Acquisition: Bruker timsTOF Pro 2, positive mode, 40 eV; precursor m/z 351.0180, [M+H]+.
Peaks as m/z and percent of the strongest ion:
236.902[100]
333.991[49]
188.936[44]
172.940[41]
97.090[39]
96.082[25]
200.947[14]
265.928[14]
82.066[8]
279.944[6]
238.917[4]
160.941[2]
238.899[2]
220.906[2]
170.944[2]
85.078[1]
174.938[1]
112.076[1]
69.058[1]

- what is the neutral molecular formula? C12H16BrFN2O2S
- Resolved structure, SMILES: NCC1CCN(S(=O)(=O)c2c(F)cccc2Br)CC1
